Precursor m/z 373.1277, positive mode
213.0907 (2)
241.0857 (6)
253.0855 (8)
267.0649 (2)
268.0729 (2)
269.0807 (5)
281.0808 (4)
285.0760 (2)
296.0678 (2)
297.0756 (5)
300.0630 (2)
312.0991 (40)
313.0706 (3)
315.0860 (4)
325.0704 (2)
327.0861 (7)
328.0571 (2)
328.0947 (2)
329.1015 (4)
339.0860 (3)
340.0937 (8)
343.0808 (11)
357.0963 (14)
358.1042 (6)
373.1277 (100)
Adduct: [M+H]+
Formula: C20H20O7
Fragments: 357.0963 C19H17O7+, 343.0808 C18H15O7+, 312.0991 C18H16O5+
Class: Phenylpropanoids and polyketides / Flavonoids
Smiles: COc1cc(OC)c2c(=O)c(OC)c(-c3ccc(OC)c(OC)c3)oc2c1
Name: Quercetin pentamethyl ether
Main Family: Zingiberaceae
Instrument: Orbitrap ID-X
Collision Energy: stepped or merged NCE 20/45/60
